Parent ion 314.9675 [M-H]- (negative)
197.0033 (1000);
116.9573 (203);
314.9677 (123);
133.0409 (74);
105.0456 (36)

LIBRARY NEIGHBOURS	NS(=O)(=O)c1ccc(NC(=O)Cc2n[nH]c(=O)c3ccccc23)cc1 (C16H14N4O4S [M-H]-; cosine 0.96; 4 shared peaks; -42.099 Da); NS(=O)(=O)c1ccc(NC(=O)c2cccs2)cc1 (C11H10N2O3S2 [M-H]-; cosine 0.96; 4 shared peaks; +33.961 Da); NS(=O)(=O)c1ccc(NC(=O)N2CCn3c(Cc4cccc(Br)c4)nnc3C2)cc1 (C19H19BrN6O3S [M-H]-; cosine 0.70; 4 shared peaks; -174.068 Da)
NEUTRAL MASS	315.9743
FORMULA	C11H9ClN2O3S2
SMILES	c1cc(Cl)c(C(=O)Nc2ccc(S(N)(=O)=O)cc2)s1
INSTRUMENT	Bruker timsTOF Pro 2
COLLISION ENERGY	20/40/60 eV combined
CCS	167.8
